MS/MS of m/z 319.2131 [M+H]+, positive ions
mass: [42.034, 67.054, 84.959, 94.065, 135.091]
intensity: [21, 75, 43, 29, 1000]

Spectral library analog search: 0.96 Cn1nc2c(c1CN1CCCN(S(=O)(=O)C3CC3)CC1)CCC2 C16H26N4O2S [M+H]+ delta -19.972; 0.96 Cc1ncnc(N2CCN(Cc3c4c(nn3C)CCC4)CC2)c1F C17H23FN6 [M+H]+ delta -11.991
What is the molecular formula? C17H26N4O2
Give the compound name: 4-({2-methyl-2H,4H,5H,6H-cyclopenta[c]pyrazol-3-yl}methyl)-2-(pyrrolidine-1-carbonyl)morpholine
Resolved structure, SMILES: Cn1nc2c(c1CN1CCOC(C(=O)N3CCCC3)C1)CCC2
MS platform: Orbitrap ID-X
Which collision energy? 60% (normalized)
